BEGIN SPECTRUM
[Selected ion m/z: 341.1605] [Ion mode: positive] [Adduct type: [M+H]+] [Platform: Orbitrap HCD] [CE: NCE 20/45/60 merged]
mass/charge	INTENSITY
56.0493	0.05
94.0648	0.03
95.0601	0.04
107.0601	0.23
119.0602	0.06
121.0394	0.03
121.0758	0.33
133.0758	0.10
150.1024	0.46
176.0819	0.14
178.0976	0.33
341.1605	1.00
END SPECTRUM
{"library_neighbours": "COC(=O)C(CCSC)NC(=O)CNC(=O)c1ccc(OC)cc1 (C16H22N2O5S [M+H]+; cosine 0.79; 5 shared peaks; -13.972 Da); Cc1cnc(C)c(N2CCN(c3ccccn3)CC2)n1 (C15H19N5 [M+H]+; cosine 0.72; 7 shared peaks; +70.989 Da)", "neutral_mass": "340.1535", "formula": "C18H20N4O3", "fragments": "178.0976 C9H12N3O+; 176.0819 C9H10N3O+; 150.1024 C8H12N3+; 121.0758 C7H9N2+; 107.0601 C6H7N2+", "rdbe": "11", "groups": "lactam; urea; benzene ring; pyridine; piperazine", "smiles": "C1CN(c2cccnc2)C(=O)CN1C(=O)Nc1ccc(OCC)cc1"}
